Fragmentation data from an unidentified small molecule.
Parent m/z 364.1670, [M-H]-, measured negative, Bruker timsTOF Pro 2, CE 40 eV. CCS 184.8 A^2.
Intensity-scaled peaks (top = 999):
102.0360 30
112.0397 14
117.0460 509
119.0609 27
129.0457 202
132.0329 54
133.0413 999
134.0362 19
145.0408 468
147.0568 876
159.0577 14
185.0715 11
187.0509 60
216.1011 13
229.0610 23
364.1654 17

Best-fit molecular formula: C21H23N3O3. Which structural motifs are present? amide; lactam; benzene ring. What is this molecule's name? N-methyl-N-[(2-methylphenyl)methyl]-4-oxo-4-(3-oxo-1,2,3,4-tetrahydroquinoxalin-1-yl)butanamide. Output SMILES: Cc1ccccc1CN(C)C(=O)CCC(=O)N1CC(=O)Nc2ccccc21.
